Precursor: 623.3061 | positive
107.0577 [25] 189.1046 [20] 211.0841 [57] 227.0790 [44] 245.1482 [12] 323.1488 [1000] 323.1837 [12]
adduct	[2M+Na]+
neutral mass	300.1586
formula	C16H20N4O2
smiles	CCCc1noc(Cn2c(=O)n(CCC)c3ccccc32)n1
instrument	Bruker timsTOF Pro 2
collision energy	60 eV
ccs	242.3
